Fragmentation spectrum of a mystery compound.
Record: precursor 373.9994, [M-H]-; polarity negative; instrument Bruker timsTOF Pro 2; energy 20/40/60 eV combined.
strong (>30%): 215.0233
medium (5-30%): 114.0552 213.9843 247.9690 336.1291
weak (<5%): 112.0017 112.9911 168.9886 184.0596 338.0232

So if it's [M-H]-, the molecule itself is 373.9994 + 1.0073 = 375.0067 Da.
Q: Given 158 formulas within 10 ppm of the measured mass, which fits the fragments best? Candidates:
C9H13Cl2FN5O4P +0.1 ppm, 96%
C10H11ClN7O3PS -0.9 ppm, 96%
C11H11Cl2N7O2S -1.4 ppm, 96%
C8H9Cl2F2N7O4 +1.5 ppm, 96%
C13H14Cl2F3NO2S -2.0 ppm, 96%
Fragment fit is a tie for C13H14Cl2F3NO2S and C11H11Cl2N7O2S. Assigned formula C13H14Cl2F3NO2S (-2.0 ppm, RDBE 5).
Top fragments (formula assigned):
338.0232 C13H12ClF3NO2S-, loss of hydrogen chloride (ClH)
184.0596 C6H9F3NO2-, loss of C7H4Cl2S
168.9886 C8H6ClS-, loss of C5H7ClF3NO2
114.0552 C5H8NO2-, loss of C8H5Cl2F3S
Which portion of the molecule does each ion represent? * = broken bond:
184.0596 *CC(=O)NCCC(O)C(F)(F)F
114.0552 *CC(=O)NCCC(*)O
Identified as 2-{[(2,4-dichlorophenyl)methyl]sulfanyl}-N-(4,4,4-trifluoro-3-hydroxybutyl)acetamide (C13H14Cl2F3NO2S); SMILES: O=C(CSCc1ccc(Cl)cc1Cl)NCCC(O)C(F)(F)F
